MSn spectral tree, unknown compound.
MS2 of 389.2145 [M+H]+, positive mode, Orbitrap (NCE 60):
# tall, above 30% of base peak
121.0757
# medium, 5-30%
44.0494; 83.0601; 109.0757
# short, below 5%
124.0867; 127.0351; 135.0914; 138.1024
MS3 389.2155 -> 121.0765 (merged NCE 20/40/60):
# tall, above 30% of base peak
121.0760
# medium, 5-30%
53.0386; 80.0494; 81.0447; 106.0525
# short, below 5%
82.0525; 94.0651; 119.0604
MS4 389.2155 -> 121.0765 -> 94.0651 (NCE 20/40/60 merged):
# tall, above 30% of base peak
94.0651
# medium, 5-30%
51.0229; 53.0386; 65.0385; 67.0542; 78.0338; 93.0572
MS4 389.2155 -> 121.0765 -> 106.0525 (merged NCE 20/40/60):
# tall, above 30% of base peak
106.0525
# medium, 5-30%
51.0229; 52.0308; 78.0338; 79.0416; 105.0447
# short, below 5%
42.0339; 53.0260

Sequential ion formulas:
C21H27F2N4O+ -(C14H18F2N2O)-> C7H9N2+ -(CHN)-> C6H8N+
C21H27F2N4O+ -(C14H18F2N2O)-> C7H9N2+ -(CH3)-> C6H6N2+
formula: C21H26F2N4O
smiles: Cn1ccnc1C1CN(CCCc2c(F)cccc2F)CC1NC(=O)C1CC1
